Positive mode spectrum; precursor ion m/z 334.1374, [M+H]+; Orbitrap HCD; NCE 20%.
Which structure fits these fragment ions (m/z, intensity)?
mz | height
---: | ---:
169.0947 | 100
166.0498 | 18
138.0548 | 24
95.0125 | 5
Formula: C14H18F3N3O3
Smiles: c1occc1C(=O)NC(C)C(=O)N1CCN(CC(F)(F)F)CC1
